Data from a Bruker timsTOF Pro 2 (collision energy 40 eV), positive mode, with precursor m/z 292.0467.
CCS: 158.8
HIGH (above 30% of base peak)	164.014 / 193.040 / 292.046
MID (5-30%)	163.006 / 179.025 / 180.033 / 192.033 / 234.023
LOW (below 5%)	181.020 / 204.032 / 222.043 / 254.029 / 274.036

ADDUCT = [M+H]+
FORMULA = C11H9ClF3N3O
RDBE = 7
GROUPS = alcohol; aniline nitrogen; pyridine; trifluoromethyl; aryl chloride
SMILES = OC(CNc1ccc2cc(Cl)cnc2n1)C(F)(F)F
